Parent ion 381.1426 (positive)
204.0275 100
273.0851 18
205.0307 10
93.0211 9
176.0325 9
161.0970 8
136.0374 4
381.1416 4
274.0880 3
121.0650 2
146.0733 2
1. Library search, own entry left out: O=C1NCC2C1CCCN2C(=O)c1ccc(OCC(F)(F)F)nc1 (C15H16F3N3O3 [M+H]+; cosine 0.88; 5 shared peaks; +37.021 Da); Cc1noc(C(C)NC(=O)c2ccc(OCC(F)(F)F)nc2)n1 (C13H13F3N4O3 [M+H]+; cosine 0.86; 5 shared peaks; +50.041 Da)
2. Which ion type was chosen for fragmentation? [M+H]+
3. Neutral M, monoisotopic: 380.1348
4. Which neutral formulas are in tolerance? C19H19F3N2O3 (+1.4 ppm), C15H21N6O4P (-2.3 ppm), C15H23F6O2P (+3.5 ppm), C21H26ClFOS (-6.2 ppm), C14H26ClN4O4P (-7.1 ppm); 127 CHNOPSFCl formulas within 10 ppm
5. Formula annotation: C19H19F3N2O3
6. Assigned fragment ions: 273.0851 C12H12F3N2O2+; 204.0275 C8H5F3NO2+; 93.0211 C5H3NO+
7. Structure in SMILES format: COc1ccc(C2CCCN2C(=O)c2ccc(OCC(F)(F)F)nc2)cc1
8. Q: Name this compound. 5-[2-(4-methoxyphenyl)pyrrolidine-1-carbonyl]-2-(2,2,2-trifluoroethoxy)pyridine
9. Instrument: Bruker timsTOF Pro 2
10. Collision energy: stepped 20/40/60 eV
11. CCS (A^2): 190.9
